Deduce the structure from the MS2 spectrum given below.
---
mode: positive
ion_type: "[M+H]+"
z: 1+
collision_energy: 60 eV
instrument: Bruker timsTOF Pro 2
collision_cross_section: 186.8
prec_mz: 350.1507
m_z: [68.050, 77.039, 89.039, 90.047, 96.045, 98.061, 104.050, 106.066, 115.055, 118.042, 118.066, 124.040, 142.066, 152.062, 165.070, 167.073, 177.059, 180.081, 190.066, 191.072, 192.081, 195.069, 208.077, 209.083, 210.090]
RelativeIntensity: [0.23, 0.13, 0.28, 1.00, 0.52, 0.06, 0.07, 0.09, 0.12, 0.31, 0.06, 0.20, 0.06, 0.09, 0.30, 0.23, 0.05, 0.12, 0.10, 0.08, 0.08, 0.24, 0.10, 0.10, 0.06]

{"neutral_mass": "349.1426", "formula": "C20H19N3O3", "smiles": "Cc1nc(C)c(C(=O)NCc2cccc(C(=O)Nc3ccccc3)c2)o1"}
